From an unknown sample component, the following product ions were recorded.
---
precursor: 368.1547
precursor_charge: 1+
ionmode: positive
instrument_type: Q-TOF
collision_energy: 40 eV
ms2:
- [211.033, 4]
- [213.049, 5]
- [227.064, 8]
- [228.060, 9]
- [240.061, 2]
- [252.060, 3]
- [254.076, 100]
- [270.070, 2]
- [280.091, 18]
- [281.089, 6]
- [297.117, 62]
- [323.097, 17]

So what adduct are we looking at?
[M+H]+
Formula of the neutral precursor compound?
C19H21N5OS
Annotation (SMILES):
CCNC(=O)N1CCN(c2ncnc3sc(-c4ccccc4)cc23)CC1
